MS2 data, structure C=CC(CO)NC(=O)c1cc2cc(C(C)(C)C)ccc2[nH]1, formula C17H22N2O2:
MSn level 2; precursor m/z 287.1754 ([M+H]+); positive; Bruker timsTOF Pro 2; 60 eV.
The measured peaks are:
91.0542 25
115.0547 154
117.0576 87
128.0627 26
129.0580 67
129.0707 121
130.0741 185
142.0659 129
145.1017 72
156.0816 117
157.0890 999
200.1081 64
